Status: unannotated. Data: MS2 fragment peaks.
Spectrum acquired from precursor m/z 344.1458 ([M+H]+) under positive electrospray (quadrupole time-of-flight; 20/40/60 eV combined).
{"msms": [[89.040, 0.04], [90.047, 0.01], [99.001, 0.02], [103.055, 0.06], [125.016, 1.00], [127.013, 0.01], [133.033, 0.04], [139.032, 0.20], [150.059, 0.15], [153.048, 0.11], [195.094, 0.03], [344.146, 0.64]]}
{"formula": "C17H26ClNO2S", "smiles": "CCC(CC)(CNC1CCCS(=O)(=O)C1)c1ccc(Cl)cc1"}
